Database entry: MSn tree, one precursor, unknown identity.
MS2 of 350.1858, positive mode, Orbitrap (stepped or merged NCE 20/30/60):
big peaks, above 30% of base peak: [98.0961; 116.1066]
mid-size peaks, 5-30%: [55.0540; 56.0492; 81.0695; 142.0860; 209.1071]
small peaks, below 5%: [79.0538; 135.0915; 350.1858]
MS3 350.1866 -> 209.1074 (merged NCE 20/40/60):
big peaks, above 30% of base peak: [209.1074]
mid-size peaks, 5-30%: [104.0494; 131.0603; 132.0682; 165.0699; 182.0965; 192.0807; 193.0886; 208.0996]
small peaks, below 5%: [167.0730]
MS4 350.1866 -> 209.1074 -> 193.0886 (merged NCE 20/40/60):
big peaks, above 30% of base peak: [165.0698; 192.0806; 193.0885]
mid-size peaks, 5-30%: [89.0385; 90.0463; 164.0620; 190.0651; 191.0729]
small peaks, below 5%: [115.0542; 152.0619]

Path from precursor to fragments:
C21H24N3O2+ -(C7H11NO2)-> C14H13N2+ -(H2N)-> C14H11N+
ADDUCT: [M+H]+
FORMULA: C21H23N3O2
SMILES: [nH]1c(-c2ccccc2)c(NC(=O)N2CC(O)CCC2C)c2ccccc12
NAME: rac-(2R,5S)-5-hydroxy-2-methyl-N-(2-phenyl-1H-indol-3-yl)piperidine-1-carboxamide
